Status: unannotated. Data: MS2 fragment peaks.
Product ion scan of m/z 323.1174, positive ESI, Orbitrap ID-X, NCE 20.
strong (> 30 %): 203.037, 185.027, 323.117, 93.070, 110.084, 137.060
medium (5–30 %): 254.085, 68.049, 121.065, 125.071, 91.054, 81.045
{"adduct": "[M+H]+", "formula": "C14H18N4O3S", "smiles": "c1cnnn1C1CCN(S(=O)(=O)c2cc(C)ccc2OC)C1"}
